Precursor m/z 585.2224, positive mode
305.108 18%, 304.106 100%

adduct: [2M+Na]+
neutral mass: 281.1164
formula: C16H15N3O2
instrument: Bruker timsTOF Pro 2
collision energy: stepped 20/40/60 eV
ccs: 231.8
